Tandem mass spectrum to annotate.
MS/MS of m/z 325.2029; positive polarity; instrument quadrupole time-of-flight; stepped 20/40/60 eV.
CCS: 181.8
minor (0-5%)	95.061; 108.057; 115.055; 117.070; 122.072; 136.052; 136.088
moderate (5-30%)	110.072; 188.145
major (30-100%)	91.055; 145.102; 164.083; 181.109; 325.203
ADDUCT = [M+H]+
NEUTRAL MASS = 324.1950
PRECURSOR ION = C19H25N4O+
FRAGMENTS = 188.145 C13H18N+; 181.109 C8H13N4O+; 164.083 C8H10N3O+; 145.102 C11H13+; 136.052 C6H6N3O+; 110.072 C5H8N3+; 108.057 C5H6N3+; 91.055 C7H7+
DIAGNOSTIC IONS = 91.055 = benzyl/tropylium
FORMULA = C19H24N4O
RDBE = 10
GROUPS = lactam, secondary amine, benzene ring, pyrazole
SMILES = Cn1cc(N2CCC(NC3CCCC3c3ccccc3)C2=O)cn1
